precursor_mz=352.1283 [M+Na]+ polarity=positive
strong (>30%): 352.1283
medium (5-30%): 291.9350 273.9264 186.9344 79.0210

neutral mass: 329.1389
formula: C18H15N7
precursor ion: C18H15N7Na+
instrument: Orbitrap ID-X
collision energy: merged NCE 20/30/60
